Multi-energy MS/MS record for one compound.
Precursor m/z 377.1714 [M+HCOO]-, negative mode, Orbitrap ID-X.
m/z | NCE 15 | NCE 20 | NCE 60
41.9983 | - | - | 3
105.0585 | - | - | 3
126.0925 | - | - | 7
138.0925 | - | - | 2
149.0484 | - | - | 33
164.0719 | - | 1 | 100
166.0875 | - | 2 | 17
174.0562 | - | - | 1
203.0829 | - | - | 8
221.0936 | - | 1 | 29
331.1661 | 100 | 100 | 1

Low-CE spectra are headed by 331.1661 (C18H23N2O4-); high-CE spectra are headed by 164.0719 (C9H10NO2-).
{"fragments": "331.1661 C18H23N2O4-, 221.0936 C11H13N2O3-, 166.0875 C9H12NO2-, 164.0719 C9H10NO2-, 149.0484 C8H7NO2-", "formula": "C18H24N2O4", "smiles": "N(C(=O)CNC(=O)C1CCCCC1)c1ccc(C(=O)OC)cc1C"}
